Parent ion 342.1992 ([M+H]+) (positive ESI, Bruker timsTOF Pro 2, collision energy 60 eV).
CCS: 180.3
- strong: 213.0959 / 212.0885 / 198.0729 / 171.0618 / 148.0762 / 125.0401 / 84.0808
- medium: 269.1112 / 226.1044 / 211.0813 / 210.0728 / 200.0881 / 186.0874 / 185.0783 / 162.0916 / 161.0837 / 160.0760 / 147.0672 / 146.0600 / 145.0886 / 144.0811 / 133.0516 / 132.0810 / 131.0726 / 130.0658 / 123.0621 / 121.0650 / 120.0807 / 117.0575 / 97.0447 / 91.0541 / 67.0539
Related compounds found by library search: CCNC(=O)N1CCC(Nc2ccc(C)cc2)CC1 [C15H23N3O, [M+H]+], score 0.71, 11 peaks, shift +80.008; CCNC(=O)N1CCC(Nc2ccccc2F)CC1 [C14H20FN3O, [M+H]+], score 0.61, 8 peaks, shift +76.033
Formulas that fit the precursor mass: C12H31N5O2S2 (0.0 ppm), C17H25F2N3O2 (+1.3 ppm), C10H28N7O4P (-6.2 ppm), C16H27N3O5 (-9.2 ppm); 31 CHNOPSFCl formulas within 10 ppm
Which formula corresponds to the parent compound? C17H25F2N3O2
Peak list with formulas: 213.0959 C11H13F2NO+; 212.0885 C11H12F2NO+; 198.0729 C10H10F2NO+
Annotation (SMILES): CCNC(=O)N1CCC(Nc2ccc(C)c(OCC(F)F)c2)CC1
Compound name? 4-{[3-(2,2-difluoroethoxy)-4-methylphenyl]amino}-N-ethylpiperidine-1-carboxamide
